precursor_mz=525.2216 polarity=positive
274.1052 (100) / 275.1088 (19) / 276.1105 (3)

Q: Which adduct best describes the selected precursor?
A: [2M+Na]+
Q: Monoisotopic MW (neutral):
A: 251.1158
Q: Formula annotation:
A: C13H17NO4
Q: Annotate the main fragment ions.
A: 274.1052 C13H17NNaO4+
Q: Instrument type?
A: Bruker timsTOF Pro 2
Q: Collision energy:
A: 20/40/60 eV combined
Q: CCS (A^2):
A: 227.8
